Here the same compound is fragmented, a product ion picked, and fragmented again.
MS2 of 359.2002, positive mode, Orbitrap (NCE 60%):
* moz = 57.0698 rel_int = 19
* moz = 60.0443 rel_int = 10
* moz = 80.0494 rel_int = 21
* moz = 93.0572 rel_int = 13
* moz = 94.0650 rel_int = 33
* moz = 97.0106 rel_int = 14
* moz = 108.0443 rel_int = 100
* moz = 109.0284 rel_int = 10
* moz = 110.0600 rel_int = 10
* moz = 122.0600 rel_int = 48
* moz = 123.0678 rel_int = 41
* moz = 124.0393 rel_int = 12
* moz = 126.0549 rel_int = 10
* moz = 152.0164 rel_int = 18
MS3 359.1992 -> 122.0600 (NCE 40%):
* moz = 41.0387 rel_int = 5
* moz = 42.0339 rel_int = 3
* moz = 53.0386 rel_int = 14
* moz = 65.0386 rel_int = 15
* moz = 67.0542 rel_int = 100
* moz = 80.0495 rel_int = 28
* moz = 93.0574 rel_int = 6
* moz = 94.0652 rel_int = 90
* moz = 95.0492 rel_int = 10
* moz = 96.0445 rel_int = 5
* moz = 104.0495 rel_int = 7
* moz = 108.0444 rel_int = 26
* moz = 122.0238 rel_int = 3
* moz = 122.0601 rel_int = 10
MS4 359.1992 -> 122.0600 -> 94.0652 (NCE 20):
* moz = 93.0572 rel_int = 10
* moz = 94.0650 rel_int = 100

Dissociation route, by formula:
C17H31N2O4S+ -(C10H23NO3S)-> C7H8NO+ -(CO)-> C6H8N+
Q: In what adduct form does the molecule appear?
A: [M+H]+
Q: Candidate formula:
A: C17H30N2O4S
Q: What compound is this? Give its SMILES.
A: CC(=O)N1CC2(C1)C(C(=O)NC(C)(C)CC(C)(C)C)CCS2(=O)=O
